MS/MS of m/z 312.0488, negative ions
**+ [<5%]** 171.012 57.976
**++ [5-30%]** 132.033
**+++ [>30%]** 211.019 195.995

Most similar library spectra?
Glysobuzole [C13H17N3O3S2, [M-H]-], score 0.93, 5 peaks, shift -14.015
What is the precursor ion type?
[M-H]-
Computed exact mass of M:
313.0555
Suggest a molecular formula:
C12H15N3O3S2
Substructures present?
methoxy; sulfonamide; benzene ring
Structure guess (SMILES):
S(=O)(=O)(Nc1nnc(C(C)C)s1)c1ccc(OC)cc1
MS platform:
Orbitrap ID-X
Energy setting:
60% (normalized)
